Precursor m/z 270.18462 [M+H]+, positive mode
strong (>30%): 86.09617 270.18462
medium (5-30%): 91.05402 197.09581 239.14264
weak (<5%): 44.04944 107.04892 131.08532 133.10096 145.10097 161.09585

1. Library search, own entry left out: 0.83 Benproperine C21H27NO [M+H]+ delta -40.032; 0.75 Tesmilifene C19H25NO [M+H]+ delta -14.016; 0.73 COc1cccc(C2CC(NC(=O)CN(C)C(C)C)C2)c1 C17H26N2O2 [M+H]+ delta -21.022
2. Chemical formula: C18H23NO
3. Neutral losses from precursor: CH5N (methylamine) to 239.14264
4. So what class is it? Benzene and substituted derivatives / Diphenylmethanes
5. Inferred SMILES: CNCCCCOc1ccccc1Cc1ccccc1
6. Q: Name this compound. Bifemelane
7. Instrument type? Orbitrap ID-X
8. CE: 20% (normalized)
